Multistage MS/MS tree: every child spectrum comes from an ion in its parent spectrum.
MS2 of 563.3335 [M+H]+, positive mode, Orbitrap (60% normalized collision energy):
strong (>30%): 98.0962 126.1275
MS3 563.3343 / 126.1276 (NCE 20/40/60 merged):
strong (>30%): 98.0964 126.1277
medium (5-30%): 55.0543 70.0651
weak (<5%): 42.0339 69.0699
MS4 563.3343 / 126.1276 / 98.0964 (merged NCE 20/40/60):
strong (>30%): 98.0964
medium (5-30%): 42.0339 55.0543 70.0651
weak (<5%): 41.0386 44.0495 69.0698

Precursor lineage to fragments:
C31H43N6O4+, minus C23H27N5O4 gives C8H16N+, minus C2H4 gives C6H12N+
Formula	C31H42N6O4
Smiles	COc1cc2c(N3CCN(C(=O)Nc4ccc(OC(C)C)cc4)CC3)ncnc2cc1OCCCN1CCCCC1
Name	Tandutinib
